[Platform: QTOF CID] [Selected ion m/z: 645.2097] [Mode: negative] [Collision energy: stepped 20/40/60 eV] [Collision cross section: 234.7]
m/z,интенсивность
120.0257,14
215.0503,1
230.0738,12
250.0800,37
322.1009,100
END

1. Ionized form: [2M-H]-
2. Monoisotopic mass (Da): 323.1081
3. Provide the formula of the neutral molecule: C15H15F2N3O3
4. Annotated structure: Cn1cc(C(=O)N(CCC(=O)O)Cc2cccc(F)c2F)cn1
